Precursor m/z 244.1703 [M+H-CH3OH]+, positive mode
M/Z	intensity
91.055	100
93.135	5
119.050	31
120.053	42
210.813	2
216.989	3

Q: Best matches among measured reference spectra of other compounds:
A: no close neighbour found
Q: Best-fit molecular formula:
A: C17H25NO2
Q: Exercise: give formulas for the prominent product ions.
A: 119.050 C8H7O+, 91.055 C7H7+
Q: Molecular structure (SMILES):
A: COCCC1(CNC(=O)c2ccccc2C)CCCC1
Q: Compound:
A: N-{[1-(2-methoxyethyl)cyclopentyl]methyl}-2-methylbenzamide
Q: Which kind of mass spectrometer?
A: Bruker timsTOF Pro 2
Q: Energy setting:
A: 60 eV
